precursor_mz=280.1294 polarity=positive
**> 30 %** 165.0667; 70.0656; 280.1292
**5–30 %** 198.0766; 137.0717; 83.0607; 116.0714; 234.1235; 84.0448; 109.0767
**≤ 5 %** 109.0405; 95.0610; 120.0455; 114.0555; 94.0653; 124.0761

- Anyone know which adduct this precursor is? [M+H]+
- Formula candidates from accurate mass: C13H17N3O4 (+0.8 ppm), C13H23ClFNS (-0.9 ppm), C10H18FN3O5 (-3.3 ppm), C14H13N7 (-4.0 ppm); 17 CHNOPSFCl formulas within 10 ppm
- Predicted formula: C13H17N3O4
- Product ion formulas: 234.1235 C12H16N3O2+, 165.0667 C8H9N2O2+, 137.0717 C7H9N2O+, 116.0714 C5H10NO2+, 109.0767 C6H9N2+, 84.0448 C4H6NO+, 83.0607 C4H7N2+, 70.0656 C4H8N+
- Can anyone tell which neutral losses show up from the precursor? CH2O2 (formic acid (or H2O + CO)) to 234.1235
- Propose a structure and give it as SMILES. C1(C(=O)O)CCCN1C(=O)CCc1nc(C2CC2)no1
- MS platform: Bruker timsTOF Pro 2
- Which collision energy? stepped 20/40/60 eV
- Collision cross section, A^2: 162.7
